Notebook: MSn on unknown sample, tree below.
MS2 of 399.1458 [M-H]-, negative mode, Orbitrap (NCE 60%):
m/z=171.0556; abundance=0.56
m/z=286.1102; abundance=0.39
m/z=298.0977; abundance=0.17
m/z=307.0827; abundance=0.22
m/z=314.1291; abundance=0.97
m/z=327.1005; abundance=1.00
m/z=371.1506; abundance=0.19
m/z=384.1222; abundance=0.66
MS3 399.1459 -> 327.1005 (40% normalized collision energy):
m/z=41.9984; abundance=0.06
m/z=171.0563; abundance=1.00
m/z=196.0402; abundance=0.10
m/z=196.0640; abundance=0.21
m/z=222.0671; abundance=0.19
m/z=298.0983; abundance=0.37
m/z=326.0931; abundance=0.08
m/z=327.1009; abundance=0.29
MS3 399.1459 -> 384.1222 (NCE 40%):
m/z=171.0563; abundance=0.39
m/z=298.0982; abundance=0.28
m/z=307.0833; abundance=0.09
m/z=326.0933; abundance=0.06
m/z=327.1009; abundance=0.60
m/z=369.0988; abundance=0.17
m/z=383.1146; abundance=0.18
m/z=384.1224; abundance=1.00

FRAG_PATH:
C23H19N4O3- -(CH3)-> C22H16N4O3-
1. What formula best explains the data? C23H20N4O3
2. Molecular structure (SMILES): CN1C(=O)C(c2c(-c3ccccc3)[nH]c3c2c(=O)n(C)c(=O)n3C)c2ccccc21
